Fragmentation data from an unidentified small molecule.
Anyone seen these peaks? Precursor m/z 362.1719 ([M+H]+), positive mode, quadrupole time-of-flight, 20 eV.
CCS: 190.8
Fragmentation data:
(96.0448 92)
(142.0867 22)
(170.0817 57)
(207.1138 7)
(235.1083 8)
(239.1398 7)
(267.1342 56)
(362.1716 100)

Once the [M+H]+ adduct is accounted for, M = 362.1719 - 1.0073 = 361.1646 Da.
Mass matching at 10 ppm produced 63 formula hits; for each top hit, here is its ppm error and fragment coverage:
C11H23N9O3S +0.5 ppm, 100%
C15H24FN3O6 -0.8 ppm, 100%
C16H28NO6P -2.2 ppm, 100%
C18H23N3O5 +2.4 ppm, 100%
Coverage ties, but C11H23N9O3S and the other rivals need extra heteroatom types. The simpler C18H23N3O5 is right (+2.4 ppm; RDBE 9).
Peak-by-peak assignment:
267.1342 C13H19N2O4+, loss of C5H5NO
239.1398 C12H19N2O3+, loss of C6H5NO2
235.1083 C12H15N2O3+, loss of C6H9NO2
207.1138 C11H15N2O2+, loss of C7H9NO3
170.0817 C8H12NO3+, loss of C10H12N2O2
142.0867 C7H12NO2+, loss of C11H12N2O3
96.0448 C5H6NO+, loss of C13H18N2O4
Fragments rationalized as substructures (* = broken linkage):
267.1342 *C1CCN(C(=O)C(=O)N2CCC(C(=O)OC)CC2)C1
239.1398 *C(=O)C1CCN(C(=O)C(=O)N2CCC(*)C2)CC1
235.1083 *C(=O)C1CCN(C(=O)C(=O)N2CCC(*)C2)CC1
207.1138 *C1CCN(C(=O)C(=O)N2CCC(*)C2)CC1
So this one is methyl 1-{2-oxo-2-[(3R)-3-(pyridin-4-yloxy)pyrrolidin-1-yl]acetyl}piperidine-4-carboxylate, C18H23N3O5, with SMILES COC(=O)C1CCN(C(=O)C(=O)N2CCC(Oc3ccncc3)C2)CC1.
